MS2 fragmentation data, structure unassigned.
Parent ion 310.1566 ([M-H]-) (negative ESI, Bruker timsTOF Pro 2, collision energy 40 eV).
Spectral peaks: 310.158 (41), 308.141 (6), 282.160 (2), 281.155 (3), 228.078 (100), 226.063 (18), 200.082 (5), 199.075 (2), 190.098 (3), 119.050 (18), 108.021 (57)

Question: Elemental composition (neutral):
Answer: C18H21N3O2
Question: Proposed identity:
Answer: N-(1-cyclohexyl-1H-pyrazol-5-yl)-1,3-dihydro-2-benzofuran-5-carboxamide
Question: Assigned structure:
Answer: O=C(Nc1ccnn1C1CCCCC1)c1ccc2c(c1)COC2
